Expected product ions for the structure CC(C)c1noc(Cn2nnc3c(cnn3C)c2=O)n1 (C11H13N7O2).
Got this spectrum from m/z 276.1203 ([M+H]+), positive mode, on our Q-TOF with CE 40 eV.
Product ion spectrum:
| m/z | rel. int. |
|---|---|
| 109.0401 | 999 |
| 136.0509 | 452 |
| 124.0510 | 271 |
| 81.0452 | 147 |
| 108.0562 | 118 |
| 82.0293 | 80 |
| 149.0461 | 34 |
| 107.0244 | 33 |
| 69.0087 | 33 |
| 134.0361 | 32 |
| 79.0299 | 24 |
| 81.0209 | 22 |
Collision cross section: 160.9
